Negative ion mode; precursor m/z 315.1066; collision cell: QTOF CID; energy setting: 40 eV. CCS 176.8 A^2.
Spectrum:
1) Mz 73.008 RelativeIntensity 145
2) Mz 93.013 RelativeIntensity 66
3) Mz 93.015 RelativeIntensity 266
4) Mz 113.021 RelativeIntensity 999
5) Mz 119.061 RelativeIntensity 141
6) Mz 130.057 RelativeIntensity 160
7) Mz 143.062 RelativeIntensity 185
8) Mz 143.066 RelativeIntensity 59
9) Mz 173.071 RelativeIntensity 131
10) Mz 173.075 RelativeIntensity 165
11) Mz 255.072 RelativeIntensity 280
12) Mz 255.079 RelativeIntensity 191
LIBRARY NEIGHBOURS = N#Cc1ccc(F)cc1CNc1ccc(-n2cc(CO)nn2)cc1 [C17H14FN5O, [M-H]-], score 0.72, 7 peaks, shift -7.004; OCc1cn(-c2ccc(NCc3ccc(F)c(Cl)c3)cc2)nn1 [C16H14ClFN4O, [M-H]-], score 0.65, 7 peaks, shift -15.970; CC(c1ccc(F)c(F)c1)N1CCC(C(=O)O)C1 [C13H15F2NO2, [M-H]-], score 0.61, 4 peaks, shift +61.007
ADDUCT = [M-H]-
FORMULA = C16H14F2N4O
PRECURSOR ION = C16H13F2N4O-
SMILES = OCc1cn(-c2ccc(NCc3ccc(F)c(F)c3)cc2)nn1
NAME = [1-(4-{[(3,4-difluorophenyl)methyl]amino}phenyl)-1H-1,2,3-triazol-4-yl]methanol
